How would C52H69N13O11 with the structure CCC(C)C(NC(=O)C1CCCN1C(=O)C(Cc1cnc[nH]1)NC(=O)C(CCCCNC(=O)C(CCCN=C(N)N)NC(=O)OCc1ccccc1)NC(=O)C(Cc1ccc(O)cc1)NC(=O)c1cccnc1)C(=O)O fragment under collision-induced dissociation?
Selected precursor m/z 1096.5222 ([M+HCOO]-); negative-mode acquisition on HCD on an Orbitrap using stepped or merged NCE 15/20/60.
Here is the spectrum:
156.0775		100
1050.5139		44 C52H68N13O11-
183.1497		41 C10H19N2O-
227.1394		35 C11H19N2O3-
121.0403		27 C6H5N2O-
178.0618		26
162.0557		24
119.0499		21 C8H7O-
153.0665		21
161.0352		21
130.0870		20 C6H12NO2-
93.0454		18 C5H5N2-
